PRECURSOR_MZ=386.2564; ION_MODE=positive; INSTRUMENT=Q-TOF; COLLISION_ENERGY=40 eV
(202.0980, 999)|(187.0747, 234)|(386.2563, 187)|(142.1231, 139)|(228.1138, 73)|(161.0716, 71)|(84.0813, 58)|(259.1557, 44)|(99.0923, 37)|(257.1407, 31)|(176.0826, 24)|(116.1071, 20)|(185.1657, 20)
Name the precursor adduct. [M+H]+. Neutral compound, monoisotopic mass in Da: 385.2478. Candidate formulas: C21H31N5O2 (+3.5 ppm), C13H35N7O4S (+5.2 ppm), C14H36N5O5P (+9.6 ppm); 31 CHNOPSFCl formulas within 10 ppm. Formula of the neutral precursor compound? C21H31N5O2. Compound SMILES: COc1cccc2ncnc(N3CCN(CC4CN(C(C)C)CCO4)CC3)c12.
